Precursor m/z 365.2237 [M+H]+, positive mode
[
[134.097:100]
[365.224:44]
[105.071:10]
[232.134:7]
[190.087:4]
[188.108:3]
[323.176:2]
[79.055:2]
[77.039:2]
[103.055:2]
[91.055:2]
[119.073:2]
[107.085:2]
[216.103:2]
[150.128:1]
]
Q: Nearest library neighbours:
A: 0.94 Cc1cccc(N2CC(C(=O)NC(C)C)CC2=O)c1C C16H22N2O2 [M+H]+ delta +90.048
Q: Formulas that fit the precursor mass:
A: C22H33ClO2 (-1.3 ppm), C10H27F3N8O3 (+1.7 ppm), C17H30F2N2O4 (-2.6 ppm), C23H28N2O2 (+3.7 ppm), C15H27F3N6O (-9.4 ppm); 32 CHNOPSFCl formulas within 10 ppm
Q: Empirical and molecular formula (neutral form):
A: C23H28N2O2
Q: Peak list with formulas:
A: 232.134 C14H18NO2+, 190.087 C11H12NO2+, 134.097 C9H12N+, 105.071 C8H9+
Q: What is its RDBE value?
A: 11
Q: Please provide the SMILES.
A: Cc1cccc(N2CC(C(=O)Nc3c(C)cccc3C(C)C)CC2=O)c1C
Q: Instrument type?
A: Bruker timsTOF Pro 2
Q: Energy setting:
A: stepped 20/40/60 eV
Q: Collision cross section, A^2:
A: 192.4
